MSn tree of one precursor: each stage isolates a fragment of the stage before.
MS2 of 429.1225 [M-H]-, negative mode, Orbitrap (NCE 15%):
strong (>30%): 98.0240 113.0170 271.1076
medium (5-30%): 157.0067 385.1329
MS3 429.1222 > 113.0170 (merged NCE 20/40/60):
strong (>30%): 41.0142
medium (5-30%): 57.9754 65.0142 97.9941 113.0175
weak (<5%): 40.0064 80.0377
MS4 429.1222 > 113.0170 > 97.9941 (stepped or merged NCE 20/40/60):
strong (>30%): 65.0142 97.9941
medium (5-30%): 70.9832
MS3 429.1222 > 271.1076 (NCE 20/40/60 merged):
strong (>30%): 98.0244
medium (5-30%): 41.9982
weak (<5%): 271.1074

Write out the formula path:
C20H21N4O5S- -(C16H16N2O5)-> C4H5N2S- -(CH3)-> C3H2N2S-
Question: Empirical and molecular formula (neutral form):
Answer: C20H22N4O5S
Question: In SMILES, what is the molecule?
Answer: COc1ccc2[nH]cc(CCNC(=O)c3sc(NC(=O)CCC(=O)O)nc3C)c2c1
Question: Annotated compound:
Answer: EiM08-26631
